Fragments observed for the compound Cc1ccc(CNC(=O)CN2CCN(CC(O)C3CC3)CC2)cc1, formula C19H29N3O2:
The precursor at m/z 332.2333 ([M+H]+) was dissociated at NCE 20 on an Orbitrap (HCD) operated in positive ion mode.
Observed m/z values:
<mz>332.233 314.223 183.149 165.139 152.131</mz>
<y>100 26 8 7 4</y>
